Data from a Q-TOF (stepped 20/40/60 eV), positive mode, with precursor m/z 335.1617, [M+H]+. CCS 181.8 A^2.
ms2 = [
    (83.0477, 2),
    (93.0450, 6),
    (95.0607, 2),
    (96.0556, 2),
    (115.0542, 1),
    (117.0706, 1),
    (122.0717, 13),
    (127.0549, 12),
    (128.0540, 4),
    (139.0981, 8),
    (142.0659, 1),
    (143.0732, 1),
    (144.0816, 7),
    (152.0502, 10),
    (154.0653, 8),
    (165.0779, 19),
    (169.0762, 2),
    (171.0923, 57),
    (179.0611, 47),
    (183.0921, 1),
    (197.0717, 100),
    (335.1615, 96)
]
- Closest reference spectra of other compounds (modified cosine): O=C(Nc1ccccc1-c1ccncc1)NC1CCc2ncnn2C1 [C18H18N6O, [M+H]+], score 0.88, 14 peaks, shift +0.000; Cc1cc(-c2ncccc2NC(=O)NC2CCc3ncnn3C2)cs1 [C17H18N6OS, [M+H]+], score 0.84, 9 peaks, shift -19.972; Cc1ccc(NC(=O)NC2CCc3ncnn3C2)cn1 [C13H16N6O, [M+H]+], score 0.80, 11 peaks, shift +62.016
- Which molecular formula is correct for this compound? C18H18N6O
- Which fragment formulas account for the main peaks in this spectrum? 197.0717 C12H9N2O+; 179.0611 C12H7N2+; 171.0923 C11H11N2+
- What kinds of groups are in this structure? urea, benzene ring, pyridine
- Can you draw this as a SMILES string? c1(NC(=O)NC2CCc3ncnn3C2)cccnc1-c1ccccc1
